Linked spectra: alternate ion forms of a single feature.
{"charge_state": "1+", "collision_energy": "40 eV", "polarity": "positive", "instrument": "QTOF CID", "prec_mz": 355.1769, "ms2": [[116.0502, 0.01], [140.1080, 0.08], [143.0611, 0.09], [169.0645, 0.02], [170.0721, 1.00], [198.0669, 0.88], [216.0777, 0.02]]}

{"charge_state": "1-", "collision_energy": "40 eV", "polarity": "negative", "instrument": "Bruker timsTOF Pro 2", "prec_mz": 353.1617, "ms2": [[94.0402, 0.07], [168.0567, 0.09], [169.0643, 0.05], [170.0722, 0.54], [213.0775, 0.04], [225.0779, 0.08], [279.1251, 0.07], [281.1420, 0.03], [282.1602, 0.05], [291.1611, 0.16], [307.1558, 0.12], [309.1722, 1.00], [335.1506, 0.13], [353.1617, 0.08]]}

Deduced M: 354.1696 from 355.1769 as [M+H]+, 354.1690 from 353.1617 as [M-H]-.
Question: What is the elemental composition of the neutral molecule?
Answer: C19H22N4O3
Question: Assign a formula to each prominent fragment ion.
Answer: from the [M+H]+ precursor, 198.0669 C11H8N3O+, 170.0721 C10H8N3+, 143.0611 C9H7N2+, 140.1080 C8H14NO+
Question: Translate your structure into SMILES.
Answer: O=C(O)CCC1CCCCN1C(=O)c1cccc(Nc2cnccn2)c1
Question: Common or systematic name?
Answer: 3-(1-{3-[(pyrazin-2-yl)amino]benzoyl}piperidin-2-yl)propanoic acid
